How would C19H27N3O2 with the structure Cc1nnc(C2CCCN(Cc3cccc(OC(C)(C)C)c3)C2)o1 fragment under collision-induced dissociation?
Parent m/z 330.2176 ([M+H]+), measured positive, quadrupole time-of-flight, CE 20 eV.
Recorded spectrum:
107.0498 24
139.0875 6
163.1125 22
166.0986 3
274.1557 63
330.2175 100
CCS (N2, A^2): 191.1
